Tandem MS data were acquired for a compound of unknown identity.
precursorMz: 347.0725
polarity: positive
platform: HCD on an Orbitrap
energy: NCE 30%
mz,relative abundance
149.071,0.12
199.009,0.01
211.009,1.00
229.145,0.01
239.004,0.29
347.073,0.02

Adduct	[M+H]+
Neutral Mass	346.0655
Fragments	239.004 C10H8ClN2OS+, 211.009 C9H8ClN2S+, 149.071 C8H9N2O+
Formula	C16H15ClN4OS
Groups	amide; benzene ring; pyridine; thiazole; aryl chloride
Smiles	CN(CC(=O)NCc1ccncc1)c1nc2c(Cl)cccc2s1
